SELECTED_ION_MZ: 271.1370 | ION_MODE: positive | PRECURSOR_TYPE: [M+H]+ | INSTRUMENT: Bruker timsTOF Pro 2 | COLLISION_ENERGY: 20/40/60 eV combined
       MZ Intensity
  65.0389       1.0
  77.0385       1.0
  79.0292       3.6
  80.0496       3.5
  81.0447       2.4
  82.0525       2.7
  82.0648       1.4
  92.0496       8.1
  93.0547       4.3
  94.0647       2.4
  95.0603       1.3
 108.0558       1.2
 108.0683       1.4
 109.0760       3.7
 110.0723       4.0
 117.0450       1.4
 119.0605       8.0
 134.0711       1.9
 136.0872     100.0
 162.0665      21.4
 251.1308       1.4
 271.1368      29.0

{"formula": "C12H16F2N4O", "smiles": "CC(NC(=O)Nc1ccc(C2CC2)nn1)C(C)(F)F", "name": "1-(6-cyclopropylpyridazin-3-yl)-3-(3,3-difluorobutan-2-yl)urea"}
